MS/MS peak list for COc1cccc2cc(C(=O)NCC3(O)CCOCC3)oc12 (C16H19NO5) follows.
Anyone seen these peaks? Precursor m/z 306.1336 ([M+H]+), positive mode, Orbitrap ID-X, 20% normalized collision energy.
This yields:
97.0646	94	C6H9O+
110.0599	4	C6H8NO+
175.0392	21	C10H7O3+
192.0656	20	C10H10NO3+
258.1127	54	C15H16NO3+
270.1128	11	C16H16NO3+
288.1234	100	C16H18NO4+
